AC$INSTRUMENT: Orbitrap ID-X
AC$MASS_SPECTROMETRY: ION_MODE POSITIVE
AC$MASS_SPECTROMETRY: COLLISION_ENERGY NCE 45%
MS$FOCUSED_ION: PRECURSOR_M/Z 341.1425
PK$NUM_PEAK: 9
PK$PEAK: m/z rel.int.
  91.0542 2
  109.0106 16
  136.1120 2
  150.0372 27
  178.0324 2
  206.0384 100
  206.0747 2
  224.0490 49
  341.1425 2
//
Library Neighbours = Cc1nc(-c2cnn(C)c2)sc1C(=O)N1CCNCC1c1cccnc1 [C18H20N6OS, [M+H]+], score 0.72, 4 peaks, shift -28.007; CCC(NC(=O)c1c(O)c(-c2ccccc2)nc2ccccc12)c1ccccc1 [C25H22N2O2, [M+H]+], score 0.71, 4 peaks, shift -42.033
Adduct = [M+H]+
Formula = C18H20N4OS
Precursor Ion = C18H21N4OS+
Fragments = 206.0384 C9H8N3OS+
Smiles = Cc1nc(C)c(-c2cc(C(=O)NCCCc3ccccc3)n[nH]2)s1
